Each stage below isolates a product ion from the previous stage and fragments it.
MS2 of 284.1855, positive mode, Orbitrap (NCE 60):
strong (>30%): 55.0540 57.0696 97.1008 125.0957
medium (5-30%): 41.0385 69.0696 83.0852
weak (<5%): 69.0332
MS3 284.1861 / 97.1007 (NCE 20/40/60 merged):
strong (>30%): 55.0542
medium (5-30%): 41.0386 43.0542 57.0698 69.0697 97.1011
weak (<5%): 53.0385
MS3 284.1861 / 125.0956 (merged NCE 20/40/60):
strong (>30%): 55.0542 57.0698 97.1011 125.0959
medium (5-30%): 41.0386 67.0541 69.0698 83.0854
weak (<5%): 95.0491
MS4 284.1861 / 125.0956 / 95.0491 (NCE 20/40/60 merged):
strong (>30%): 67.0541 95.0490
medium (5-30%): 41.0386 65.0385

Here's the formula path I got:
C15H26NO4+, minus C8H13NO4 gives C7H13+
C15H26NO4+, minus C7H13NO3 gives C8H13O+, minus C2H6 gives C6H7O+
ADDUCT: [M+H]+
FORMULA: C15H25NO4
SMILES: COC(=O)C1(NC(=O)C2C(C)(C)C2(C)C)CCOCC1
